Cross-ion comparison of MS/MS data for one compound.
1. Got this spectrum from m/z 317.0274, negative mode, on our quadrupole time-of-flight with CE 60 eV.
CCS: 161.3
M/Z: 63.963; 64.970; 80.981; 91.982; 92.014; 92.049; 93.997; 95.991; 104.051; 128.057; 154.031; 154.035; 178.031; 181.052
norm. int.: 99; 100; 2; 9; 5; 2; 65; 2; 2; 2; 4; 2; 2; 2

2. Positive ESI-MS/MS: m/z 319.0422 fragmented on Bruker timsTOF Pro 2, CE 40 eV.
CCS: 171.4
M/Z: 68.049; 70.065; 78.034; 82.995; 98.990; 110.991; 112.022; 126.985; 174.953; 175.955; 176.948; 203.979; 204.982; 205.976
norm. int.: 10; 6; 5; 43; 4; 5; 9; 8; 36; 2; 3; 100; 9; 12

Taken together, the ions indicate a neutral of 318.0347 from 317.0274 as [M-H]-; 318.0349 from 319.0422 as [M+H]+.
What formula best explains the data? C11H14N2O5S2. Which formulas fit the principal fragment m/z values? from the [M+H]+ precursor, 203.979 C6H6NO3S2+, 174.953 C5H3O3S2+, 112.022 C5H6NS+, 82.995 C4H3S+, 68.049 C4H6N+. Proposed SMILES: CNS(=O)(=O)c1csc(C(=O)N2CCCC2C(=O)O)c1.
